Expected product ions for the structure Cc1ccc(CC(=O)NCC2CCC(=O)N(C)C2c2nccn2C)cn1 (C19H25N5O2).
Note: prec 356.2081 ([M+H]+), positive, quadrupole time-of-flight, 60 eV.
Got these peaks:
strong (>30%): 96.0815 121.0770 124.0766 133.0768 134.0644 135.0927 147.0927 163.0877
medium (5-30%): 81.0575 83.0608 95.0610 106.0660
CCS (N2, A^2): 183.6
